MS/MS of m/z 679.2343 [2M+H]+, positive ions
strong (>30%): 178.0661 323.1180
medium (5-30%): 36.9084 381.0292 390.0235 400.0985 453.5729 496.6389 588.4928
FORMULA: C17H14FN5O2
FRAGMENTS: 178.0661 C10H9FNO+
SMILES: O=C(NC1CCN(c2ccccc2F)C1=O)c1ccc2nc[nH]c2n1
INSTRUMENT: Bruker timsTOF Pro 2
COLLISION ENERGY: 60 eV
CCS: 246.1
